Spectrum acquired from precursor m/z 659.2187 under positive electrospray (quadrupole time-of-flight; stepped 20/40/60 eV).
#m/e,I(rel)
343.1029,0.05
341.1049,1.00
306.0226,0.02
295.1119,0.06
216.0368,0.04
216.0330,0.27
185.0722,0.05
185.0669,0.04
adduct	[2M+Na]+
formula	C15H18N4O2S
groups	pyridine; imidazole
smiles	CCCc1nc(CS(=O)Cc2cn3cccc(C)c3n2)no1
